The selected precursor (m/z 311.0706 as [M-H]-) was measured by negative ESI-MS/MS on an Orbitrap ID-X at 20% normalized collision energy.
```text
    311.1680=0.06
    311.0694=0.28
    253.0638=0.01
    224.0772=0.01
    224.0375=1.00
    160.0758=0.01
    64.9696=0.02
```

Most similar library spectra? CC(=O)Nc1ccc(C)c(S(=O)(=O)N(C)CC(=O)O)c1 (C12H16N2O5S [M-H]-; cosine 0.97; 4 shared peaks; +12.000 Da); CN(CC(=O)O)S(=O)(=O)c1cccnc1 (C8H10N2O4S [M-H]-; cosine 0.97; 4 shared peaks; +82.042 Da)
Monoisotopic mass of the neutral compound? 312.0780
MolecularFormula: C13H16N2O5S
Annotation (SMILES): c1cc2c(cc1S(=O)(=O)N(C)CC(=O)O)N(C(C)=O)CC2
